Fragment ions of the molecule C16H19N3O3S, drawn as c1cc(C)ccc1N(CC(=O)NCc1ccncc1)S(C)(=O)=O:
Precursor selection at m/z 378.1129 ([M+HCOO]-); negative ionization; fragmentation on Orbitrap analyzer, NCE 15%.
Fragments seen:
LARGE, > 30 %:
78.9853 [CH3O2S-], 332.1075 [C16H18N3O3S-]
MEDIUM, 5–30 %:
44.9976, 254.1295 [C15H16N3O-]
SMALL, ≤ 5 %:
63.9619 [O2S-]
